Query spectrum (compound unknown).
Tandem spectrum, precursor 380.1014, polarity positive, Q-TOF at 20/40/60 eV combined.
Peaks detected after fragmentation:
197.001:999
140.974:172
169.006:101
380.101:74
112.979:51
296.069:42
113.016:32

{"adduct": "[M+H]+", "formula": "C17H18ClN3O5", "smiles": "COC1CC(c2nnc(C)o2)N(C(=O)c2cc(Cl)c3c(c2)OCCO3)C1"}
